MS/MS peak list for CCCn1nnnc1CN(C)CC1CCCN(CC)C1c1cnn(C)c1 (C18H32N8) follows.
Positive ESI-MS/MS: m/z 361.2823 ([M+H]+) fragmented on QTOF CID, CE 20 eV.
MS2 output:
97.0767|164
168.1250|999
192.1506|21
206.1661|233
249.2079|33
361.2841|366
CCS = 187.9
